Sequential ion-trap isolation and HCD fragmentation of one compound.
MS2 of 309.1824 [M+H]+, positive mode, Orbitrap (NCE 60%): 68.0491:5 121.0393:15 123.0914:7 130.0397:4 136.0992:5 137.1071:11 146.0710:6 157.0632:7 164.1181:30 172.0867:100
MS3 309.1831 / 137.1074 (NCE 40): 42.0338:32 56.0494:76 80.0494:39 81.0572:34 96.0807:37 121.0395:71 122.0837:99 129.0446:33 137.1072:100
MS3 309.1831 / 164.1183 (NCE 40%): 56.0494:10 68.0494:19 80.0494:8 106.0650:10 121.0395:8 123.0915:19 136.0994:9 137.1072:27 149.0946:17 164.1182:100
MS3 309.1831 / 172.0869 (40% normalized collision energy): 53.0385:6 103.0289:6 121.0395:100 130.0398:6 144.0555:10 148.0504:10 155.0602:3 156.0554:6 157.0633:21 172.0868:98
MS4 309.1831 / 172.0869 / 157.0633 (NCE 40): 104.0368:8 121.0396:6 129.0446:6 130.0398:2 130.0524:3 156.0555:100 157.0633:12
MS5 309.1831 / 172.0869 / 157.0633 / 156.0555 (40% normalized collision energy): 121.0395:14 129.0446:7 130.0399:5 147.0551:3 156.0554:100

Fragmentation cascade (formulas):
C17H21N6+, minus C8H7N3 gives C9H14N3+
C17H21N6+, minus C7H11N3 gives C10H10N3+, minus CH3 gives C9H7N3+, minus H gives C9H6N3+
FORMULA	C17H20N6
SMILES	CCc1cc(N2CCN(c3cc(C#N)ccn3)CC2)nc(C)n1
